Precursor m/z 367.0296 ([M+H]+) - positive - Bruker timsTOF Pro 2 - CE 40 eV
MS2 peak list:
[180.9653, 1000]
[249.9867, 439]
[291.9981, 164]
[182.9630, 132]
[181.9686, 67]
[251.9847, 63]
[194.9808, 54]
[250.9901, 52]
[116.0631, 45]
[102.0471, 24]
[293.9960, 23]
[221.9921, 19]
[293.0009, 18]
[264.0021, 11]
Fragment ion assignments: 291.9981 C13H11BrNO2+, 249.9867 C11H9BrNO+. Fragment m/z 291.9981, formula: C13H11BrNO2+. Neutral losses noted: C2H5NO2 (glycine) to 291.9981. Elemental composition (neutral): C15H15BrN2O4. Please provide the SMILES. C(CC(=O)NCC(=O)O)c1nc(C)c(-c2ccc(Br)cc2)o1. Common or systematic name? 2-{3-[5-(4-bromophenyl)-4-methyl-1,3-oxazol-2-yl]propanamido}acetic acid.
